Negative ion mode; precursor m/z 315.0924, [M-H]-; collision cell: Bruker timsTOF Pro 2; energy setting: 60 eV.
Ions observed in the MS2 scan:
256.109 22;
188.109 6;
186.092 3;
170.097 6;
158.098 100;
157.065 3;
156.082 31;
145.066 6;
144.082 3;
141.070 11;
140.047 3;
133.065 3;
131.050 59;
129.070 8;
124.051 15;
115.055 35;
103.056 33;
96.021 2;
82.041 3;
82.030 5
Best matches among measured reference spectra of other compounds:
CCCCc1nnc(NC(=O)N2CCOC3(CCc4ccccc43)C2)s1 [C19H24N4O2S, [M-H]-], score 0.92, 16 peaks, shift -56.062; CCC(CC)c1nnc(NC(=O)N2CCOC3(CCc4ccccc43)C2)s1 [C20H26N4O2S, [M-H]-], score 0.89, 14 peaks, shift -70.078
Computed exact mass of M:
316.0994
Molecular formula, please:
C15H16N4O2S
Annotated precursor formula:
C15H15N4O2S-
rdbe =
10
Connectivity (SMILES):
O=C(Nc1nncs1)N1CCOC2(CCc3ccccc32)C1
